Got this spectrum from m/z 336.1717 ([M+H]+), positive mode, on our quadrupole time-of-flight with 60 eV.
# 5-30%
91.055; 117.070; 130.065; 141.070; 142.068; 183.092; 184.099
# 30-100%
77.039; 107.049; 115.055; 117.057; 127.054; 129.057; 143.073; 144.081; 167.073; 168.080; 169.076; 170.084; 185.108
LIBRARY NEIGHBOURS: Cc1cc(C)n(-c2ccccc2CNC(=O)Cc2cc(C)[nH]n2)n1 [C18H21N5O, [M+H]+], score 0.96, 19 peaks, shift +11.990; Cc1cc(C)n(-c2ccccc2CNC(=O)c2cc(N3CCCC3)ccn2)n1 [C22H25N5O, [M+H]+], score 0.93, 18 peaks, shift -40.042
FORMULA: C20H21N3O2
FRAGMENTS: 185.108 C12H13N2+; 170.084 C11H10N2+; 107.049 C7H7O+
GROUPS: amide; phenol; benzene ring; pyrazole
SMILES: Cc1cc(C)n(-c2ccccc2CNC(=O)Cc2cccc(O)c2)n1
